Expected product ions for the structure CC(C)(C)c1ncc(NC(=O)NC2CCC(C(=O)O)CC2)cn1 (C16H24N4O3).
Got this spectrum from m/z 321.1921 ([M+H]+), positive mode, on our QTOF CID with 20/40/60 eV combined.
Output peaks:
mz[96.0571]=3 (C4H6N3+) / mz[109.0655]=3 (C7H9O+) / mz[122.0362]=4 (C5H4N3O+) / mz[122.0720]=4 / mz[135.0450]=3 (C8H7O2+) / mz[136.0880]=4 (C7H10N3+) / mz[137.0921]=14 / mz[148.0515]=6 (C7H6N3O+) / mz[152.1190]=24 (C8H14N3+) / mz[162.0673]=5 (C8H8N3O+) / mz[163.0749]=15 / mz[178.0986]=100 (C9H12N3O+) / mz[321.1929]=99 (C16H25N4O3+).
CCS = 191.9
